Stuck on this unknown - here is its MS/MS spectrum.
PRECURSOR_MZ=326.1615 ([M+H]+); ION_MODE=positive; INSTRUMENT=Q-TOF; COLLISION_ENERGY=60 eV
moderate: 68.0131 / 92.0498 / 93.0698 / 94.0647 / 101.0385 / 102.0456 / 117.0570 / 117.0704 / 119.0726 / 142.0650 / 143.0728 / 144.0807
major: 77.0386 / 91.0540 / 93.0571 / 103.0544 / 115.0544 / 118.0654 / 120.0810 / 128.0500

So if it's [M+H]+, the molecule itself is 326.1615 - 1.0073 = 325.1542 Da.
Elemental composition C17H19N5O2 (+1.1 ppm, RDBE 11), picked from 30 formulas within 10 ppm.
Diagnostic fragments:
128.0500 C9H6N+, loss of C8H14N4O2
120.0810 C8H10N+, loss of C9H10N4O2
103.0544 C8H7+, loss of C9H13N5O2
91.0540 C7H7+, loss of C10H13N5O2; benzyl/tropylium
77.0386 C6H5+, loss of C11H15N5O2; phenyl
Candidate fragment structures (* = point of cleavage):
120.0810 *NC(C)c1ccc(*)cc1
103.0544 *c1ccc(C(*)C)cc1
77.0386 *c1ccc(*)cc1
Answer: 1-{4-[1-(2-cyclobutylideneacetamido)ethyl]phenyl}-1H-1,2,3-triazole-4-carboxamide; C17H19N5O2; CC(NC(=O)C=C1CCC1)c1ccc(-n2cc(C(N)=O)nn2)cc1
